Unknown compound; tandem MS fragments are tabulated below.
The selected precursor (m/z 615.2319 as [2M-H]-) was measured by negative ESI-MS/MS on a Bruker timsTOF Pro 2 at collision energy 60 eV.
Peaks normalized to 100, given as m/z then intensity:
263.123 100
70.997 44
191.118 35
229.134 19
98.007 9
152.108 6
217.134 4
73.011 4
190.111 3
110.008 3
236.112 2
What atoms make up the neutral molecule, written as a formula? C15H20N2O3S. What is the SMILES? CC1CC2CC2CC1C(=O)NCc1nc(CC(=O)O)cs1.
